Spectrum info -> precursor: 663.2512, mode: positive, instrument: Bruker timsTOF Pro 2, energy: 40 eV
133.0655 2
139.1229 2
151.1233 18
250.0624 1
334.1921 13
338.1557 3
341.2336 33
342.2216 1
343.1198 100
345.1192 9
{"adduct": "[2M+Na]+", "neutral_mass": "320.1307", "formula": "C15H20N4O2S", "smiles": "O=C(NCC1CC1)C1CSCN1C(=O)c1cc(C2CC2)[nH]n1"}
